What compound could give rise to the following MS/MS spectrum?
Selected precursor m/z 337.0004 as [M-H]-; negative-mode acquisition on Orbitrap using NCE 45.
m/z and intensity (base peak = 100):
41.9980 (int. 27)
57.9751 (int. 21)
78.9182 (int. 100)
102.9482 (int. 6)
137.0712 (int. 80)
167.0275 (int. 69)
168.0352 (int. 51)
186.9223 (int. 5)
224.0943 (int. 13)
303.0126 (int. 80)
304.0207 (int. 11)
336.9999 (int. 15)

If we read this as [M-H]-, the neutral should be 337.0004 + 1.0073 = 338.0077 Da.
Allowing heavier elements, C14H15BrN2OS fits at -3.5 ppm (RDBE 8).
What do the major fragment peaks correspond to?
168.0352 C7H8N2OS-, loss of C7H6Br
167.0275 C7H7N2OS-, loss of C7H7Br
137.0712 C7H9N2O-, loss of C7H5BrS
78.9182 Br-, loss of C14H14N2OS; bromide
41.9980 CNO-, loss of C13H14BrNS; cyanate
Q: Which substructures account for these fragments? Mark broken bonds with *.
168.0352 *Sc1nc(=O)c(CC)c(C)[nH]1
167.0275 *Sc1nc(=O)c(CC)c(C)[nH]1
137.0712 *c1nc(=O)c(CC)c(C)[nH]1
Correct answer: c1cc(Br)ccc1CSc1nc(=O)c(CC)c(C)[nH]1 with formula C14H15BrN2OS
